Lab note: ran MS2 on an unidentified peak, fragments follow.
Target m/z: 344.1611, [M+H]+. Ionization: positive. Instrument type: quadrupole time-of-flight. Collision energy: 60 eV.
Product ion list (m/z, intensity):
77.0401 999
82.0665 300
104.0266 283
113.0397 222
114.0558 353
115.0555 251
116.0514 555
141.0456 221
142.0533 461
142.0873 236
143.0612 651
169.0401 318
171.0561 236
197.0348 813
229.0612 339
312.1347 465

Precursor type [M+H]+; M(neutral) = 344.1611 - 1.0073 = 343.1538 Da.
Filtering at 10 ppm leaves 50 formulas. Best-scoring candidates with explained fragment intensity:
C18H21N3O4 +1.8 ppm, 100%
C12H22N7O3P +4.8 ppm, 93%
C16H18FN7O -5.4 ppm, 83%
C11H18FN9O3 +6.3 ppm, 88%
C18H21N3O4 was retained as the molecular formula: +1.8 ppm, RDBE 10, best fragment agreement.
Interpretation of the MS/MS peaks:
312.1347 C17H18N3O3+, loss of methanol (CH4O)
229.0612 C12H9N2O3+, loss of C6H13NO
197.0348 C11H5N2O2+, loss of C7H17NO2
143.0612 C9H7N2+, loss of C9H15NO4
142.0533 C9H6N2+, loss of C9H16NO4
114.0558 C5H8NO2+, loss of C13H14N2O2
77.0401 C6H5+, loss of C12H17N3O4; phenyl
Each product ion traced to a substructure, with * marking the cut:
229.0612 *C(=O)c1cc(C(=O)OC)nn1-c1ccccc1
197.0348 *C(=O)c1cc(C(*)=O)n(-c2ccccc2)n1
143.0612 *c1cc(*)n(-c2ccccc2)n1
142.0533 *c1cc(*)n(-c2ccccc2)n1
Everything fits methyl 5-(4-methoxypiperidine-1-carbonyl)-1-phenyl-1H-pyrazole-3-carboxylate, C18H21N3O4, SMILES C1CN(C(=O)c2cc(C(=O)OC)nn2-c2ccccc2)CCC1OC.
